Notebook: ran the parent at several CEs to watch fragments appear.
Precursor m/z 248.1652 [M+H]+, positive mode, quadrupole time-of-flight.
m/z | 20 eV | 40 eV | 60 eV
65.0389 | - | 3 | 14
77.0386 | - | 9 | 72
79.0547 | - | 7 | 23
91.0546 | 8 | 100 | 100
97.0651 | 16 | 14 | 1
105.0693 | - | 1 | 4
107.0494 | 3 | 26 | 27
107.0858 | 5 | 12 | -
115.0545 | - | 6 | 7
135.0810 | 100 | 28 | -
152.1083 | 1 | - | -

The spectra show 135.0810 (C9H11O+) as the strongest signal at low energy, with 91.0546 (C7H7+) taking its place at high energy.
FRAGMENTS: 135.0810 C9H11O+, 107.0858 C8H11+, 107.0494 C7H7O+, 97.0651 C6H9O+, 91.0546 C7H7+, 79.0547 C6H7+, 77.0386 C6H5+, 65.0389 C5H5+
FORMULA: C15H21NO2
NAME: N-[(2-ethoxyphenyl)methyl]-2,2-dimethylcyclopropane-1-carboxamide
SMILES: CCOc1ccccc1CNC(=O)C1CC1(C)C
